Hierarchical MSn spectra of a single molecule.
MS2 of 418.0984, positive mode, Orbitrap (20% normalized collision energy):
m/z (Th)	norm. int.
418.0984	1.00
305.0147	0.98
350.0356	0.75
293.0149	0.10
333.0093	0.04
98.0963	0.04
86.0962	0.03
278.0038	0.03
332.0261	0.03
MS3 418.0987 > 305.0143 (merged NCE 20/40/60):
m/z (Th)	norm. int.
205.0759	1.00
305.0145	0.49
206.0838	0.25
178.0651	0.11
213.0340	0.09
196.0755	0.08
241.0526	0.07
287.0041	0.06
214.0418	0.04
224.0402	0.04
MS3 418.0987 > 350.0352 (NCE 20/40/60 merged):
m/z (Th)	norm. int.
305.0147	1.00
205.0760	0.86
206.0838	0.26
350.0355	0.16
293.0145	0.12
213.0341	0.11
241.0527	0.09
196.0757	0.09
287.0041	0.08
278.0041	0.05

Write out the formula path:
C20H21ClN3O3S+ -(C6H11NO)-> C14H10ClN2O2S+
C20H21ClN3O3S+ -(C5H8)-> C15H13ClN3O3S+
Adduct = [M+H]+
Formula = C20H20ClN3O3S
Smiles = O=C(CN1N=C(c2ccccc2)c2cc(Cl)ccc2S1(=O)=O)NC1CCCC1
